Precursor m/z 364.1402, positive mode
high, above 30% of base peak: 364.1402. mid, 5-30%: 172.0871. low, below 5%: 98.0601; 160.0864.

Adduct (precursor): [M+H]+
Top-ranked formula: C19H17N5O3
Looking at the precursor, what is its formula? C19H18N5O3+
Q: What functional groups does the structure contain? amide, benzene ring, pyridine, pyrazole
Suggested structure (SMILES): Cn1nc(-c2cccnc2)cc1CNC(=O)Cn1c(=O)oc2ccccc21
Which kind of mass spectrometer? Orbitrap ID-X
Which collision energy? NCE 20
